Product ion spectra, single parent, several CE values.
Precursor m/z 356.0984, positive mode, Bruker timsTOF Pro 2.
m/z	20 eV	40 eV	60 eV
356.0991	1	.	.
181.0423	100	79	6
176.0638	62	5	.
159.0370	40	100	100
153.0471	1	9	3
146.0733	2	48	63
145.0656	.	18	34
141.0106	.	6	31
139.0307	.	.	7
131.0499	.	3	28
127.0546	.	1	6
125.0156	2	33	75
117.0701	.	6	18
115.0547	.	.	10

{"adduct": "[M+H]+", "formula": "C16H16ClF2N3O2", "smiles": "O=C(NC1CCCOc2cc(Cl)ccc21)c1ccn(CC(F)F)n1"}
